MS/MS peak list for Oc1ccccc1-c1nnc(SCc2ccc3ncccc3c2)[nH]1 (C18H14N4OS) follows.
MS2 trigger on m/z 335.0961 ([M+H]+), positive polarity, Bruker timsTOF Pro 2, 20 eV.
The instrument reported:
large [over 30%]: [335.097 [C18H15N4OS+], 142.065 [C10H8N+]]
medium [5 to 30%]: [174.037 [C10H8NS+], 162.067 [C8H8N3O+]]
small [up to 5%]: [176.031]
CCS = 169.0
